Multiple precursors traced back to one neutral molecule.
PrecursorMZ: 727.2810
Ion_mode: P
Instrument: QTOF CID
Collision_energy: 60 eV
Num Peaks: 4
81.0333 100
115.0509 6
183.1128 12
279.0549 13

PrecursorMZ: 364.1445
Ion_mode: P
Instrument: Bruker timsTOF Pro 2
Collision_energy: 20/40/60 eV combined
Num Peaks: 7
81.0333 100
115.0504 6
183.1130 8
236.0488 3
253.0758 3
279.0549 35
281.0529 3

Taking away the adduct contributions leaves 363.1369 from 727.2810 as [2M+H]+, 363.1372 from 364.1445 as [M+H]+.
Formula	C16H21N5O3S
Fragments	from the [M+H]+ precursor, 279.0549 C11H11N4O3S+; 253.0758 C10H13N4O2S+; 183.1130 C9H15N2O2+; 115.0504 C4H7N2O2+; 81.0333 C5H5O+
Smiles	CC(Sc1nncn1Cc1ccco1)C(=O)NC(=O)NC1CCCC1
Name	1-cyclopentyl-3-[2-({4-[(furan-2-yl)methyl]-4H-1,2,4-triazol-3-yl}sulfanyl)propanoyl]urea
